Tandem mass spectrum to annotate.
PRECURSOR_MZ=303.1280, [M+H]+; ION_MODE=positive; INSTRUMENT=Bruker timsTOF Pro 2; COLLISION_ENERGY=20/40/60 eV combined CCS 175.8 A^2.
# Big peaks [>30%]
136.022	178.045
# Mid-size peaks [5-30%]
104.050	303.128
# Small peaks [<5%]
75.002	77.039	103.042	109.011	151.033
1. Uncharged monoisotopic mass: 302.1201
2. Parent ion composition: C15H19N4OS+
3. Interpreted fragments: 178.045 C8H8N3S+
4. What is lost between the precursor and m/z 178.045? C7H11NO
5. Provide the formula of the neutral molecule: C15H18N4OS
6. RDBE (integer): 9
7. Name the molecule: 3-(2-methylcyclopentyl)-1-(3-phenyl-1,2,4-thiadiazol-5-yl)urea
8. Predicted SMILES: CC1CCCC1NC(=O)Nc1nc(-c2ccccc2)ns1
